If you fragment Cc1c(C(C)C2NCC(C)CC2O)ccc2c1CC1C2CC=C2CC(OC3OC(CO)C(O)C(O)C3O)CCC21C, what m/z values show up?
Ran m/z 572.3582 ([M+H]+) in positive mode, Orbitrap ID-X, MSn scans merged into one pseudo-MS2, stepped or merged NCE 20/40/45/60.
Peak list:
mz:
65.0385 80.0493 84.0804 85.0282 85.0646 91.0541 114.0911 115.0541 116.0620 124.1118 131.0854 133.1010 142.1225 145.1010 157.1010 159.1167 171.1168 277.1952 457.2583 572.3580
Rel. Int.:
6 7 55 6 6 18 24 17 7 7 15 6 9 6 8 6 7 27 51 100
